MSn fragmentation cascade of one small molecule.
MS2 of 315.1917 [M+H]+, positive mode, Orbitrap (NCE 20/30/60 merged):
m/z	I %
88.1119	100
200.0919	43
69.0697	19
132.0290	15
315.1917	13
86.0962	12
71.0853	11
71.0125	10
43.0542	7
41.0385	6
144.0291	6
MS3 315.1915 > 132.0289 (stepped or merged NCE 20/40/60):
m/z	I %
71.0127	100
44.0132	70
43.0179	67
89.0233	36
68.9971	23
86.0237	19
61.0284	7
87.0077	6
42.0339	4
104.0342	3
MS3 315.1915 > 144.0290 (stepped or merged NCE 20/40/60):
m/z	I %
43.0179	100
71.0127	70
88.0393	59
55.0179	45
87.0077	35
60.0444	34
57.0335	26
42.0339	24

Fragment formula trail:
C15H27N2O5+ -(C11H21NO)-> C4H6NO4+
C15H27N2O5+ -(C10H21NO)-> C5H6NO4+
formula	C15H26N2O5
class	Carboxylic acids and derivatives / Amino acids, peptides, and analogues
name	e-64c
smiles	CC(C)CCNC(=O)C(CC(C)C)NC(=O)C1OC1C(=O)O
